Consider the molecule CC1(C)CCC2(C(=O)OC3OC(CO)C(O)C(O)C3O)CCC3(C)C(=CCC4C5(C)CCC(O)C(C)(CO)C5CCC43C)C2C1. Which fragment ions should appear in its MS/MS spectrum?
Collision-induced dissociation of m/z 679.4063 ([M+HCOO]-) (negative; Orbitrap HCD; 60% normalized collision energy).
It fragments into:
mz_values: [44.9976, 59.0132, 471.3478]
intensity_values: [0.11, 0.05, 1.00]
